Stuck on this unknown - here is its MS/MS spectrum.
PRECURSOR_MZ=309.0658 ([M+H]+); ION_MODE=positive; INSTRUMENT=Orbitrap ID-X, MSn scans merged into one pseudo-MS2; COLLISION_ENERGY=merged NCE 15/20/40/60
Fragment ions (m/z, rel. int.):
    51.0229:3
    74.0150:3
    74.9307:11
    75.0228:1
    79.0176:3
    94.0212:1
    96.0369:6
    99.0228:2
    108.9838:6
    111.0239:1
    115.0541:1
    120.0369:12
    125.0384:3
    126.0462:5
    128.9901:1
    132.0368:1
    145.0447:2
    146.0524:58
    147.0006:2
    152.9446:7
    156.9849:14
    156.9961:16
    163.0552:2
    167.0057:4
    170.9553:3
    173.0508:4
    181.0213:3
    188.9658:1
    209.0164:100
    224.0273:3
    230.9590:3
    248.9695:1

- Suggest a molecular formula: C12H10ClFN6O
- 2D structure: Nc1nnnn1NCc1ccc(-c2ccc(F)c(Cl)c2)o1
- Which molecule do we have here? N~1~-{[5-(3-chloro-4-fluorophenyl)furan-2-yl]methyl}-1H-tetrazole-1,5-diamine
